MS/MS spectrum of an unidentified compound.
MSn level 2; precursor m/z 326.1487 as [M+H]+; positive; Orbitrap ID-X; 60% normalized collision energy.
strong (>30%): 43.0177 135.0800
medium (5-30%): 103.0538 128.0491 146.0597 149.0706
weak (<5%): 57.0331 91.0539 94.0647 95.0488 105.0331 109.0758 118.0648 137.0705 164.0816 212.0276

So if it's [M+H]+, the molecule itself is 326.1487 - 1.0073 = 325.1414 Da.
Formula: C18H19N3O3, -3.7 ppm, RDBE 11 (one of 20 candidates at 5 ppm).
Annotated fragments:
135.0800 C9H11O+, loss of C9H9N3O2
105.0331 C7H5O+, loss of C11H15N3O2
103.0538 C8H7+, loss of C10H13N3O3
91.0539 C7H7+, loss of C11H13N3O3
The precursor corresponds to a C18H19N3O3 species with structure COC(C)(c1ccccc1)c1nc(-c2ccc(C)n(C)c2=O)no1.
Remember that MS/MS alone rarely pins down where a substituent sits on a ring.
